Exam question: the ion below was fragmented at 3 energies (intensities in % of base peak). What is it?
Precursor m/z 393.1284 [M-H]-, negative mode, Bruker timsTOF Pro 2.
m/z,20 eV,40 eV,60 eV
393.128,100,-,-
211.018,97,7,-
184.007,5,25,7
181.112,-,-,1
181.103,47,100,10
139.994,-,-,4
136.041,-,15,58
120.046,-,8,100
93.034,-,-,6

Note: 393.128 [C22H21N2O3S-] is the top peak at low CE, replaced by 120.046 [C7H6NO-] once the energy is high.
fragments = 211.018 C8H7N2O3S-, 184.007 C7H6NO3S-, 181.103 C14H13-, 120.046 C7H6NO-
formula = C22H22N2O3S
smiles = CC(CNS(=O)(=O)c1ccc(C(N)=O)cc1)(c1ccccc1)c1ccccc1
name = 4-[(2,2-diphenylpropyl)sulfamoyl]benzamide
